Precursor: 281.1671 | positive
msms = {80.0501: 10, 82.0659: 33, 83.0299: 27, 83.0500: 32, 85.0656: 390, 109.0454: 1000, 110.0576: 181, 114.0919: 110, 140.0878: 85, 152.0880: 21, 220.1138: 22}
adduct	[M+H]+
neutral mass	280.1587
candidate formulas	C12H22F2N2O3 (-0.1 ppm), C15H24N2OS (-4.0 ppm), C15H21FN2O2 (+4.0 ppm), C10H22ClFN6 (+7.0 ppm), C18H20N2O (+8.1 ppm); 14 CHNOPSFCl formulas within 10 ppm
formula	C15H21FN2O2
fragments	140.0878 C8H11FN+; 114.0919 C6H12NO+; 109.0454 C7H6F+; 85.0656 C5H9O+; 82.0659 C5H8N+
diagnostic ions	109.0454 = fluorobenzyl
smiles	COC1(C(=O)N(C)Cc2ccccc2F)CCNCC1
name	N-[(2-fluorophenyl)methyl]-4-methoxy-N-methylpiperidine-4-carboxamide
instrument	Bruker timsTOF Pro 2
collision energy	40 eV
